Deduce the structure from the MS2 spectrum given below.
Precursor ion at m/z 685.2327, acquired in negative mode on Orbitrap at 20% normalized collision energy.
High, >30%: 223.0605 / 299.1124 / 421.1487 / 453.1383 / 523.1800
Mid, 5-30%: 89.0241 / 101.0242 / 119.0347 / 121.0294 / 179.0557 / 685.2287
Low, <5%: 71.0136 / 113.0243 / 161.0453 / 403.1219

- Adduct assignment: [M-H]-
- What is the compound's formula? C31H42O17
- Into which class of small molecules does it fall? Lipids and lipid-like molecules > Saccharolipids
- Which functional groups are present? ester; phenol; alcohol; methoxy; glycoside; benzene ring
- Structure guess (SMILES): CC=C1C(OC2OC(CO)C(O)C(O)C2O)OC=C(C(=O)OC)C1CC(=O)OCC1OC(OCCc2ccc(O)cc2)C(O)C(O)C1O
- Which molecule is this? Nuezhenide
- Source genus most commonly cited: Ligustrum
